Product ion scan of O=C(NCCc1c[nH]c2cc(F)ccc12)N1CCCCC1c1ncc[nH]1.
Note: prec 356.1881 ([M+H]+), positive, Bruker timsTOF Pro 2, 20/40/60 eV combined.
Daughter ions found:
- mz[69.046]=0.10 [C3H5N2+]
- mz[84.082]=0.70 [C5H10N+]
- mz[135.093]=0.04
- mz[152.119]=1.00
- mz[178.099]=0.04 [C9H12N3O+]
- mz[356.188]=0.03 [C19H23FN5O+]
CCS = 178.1
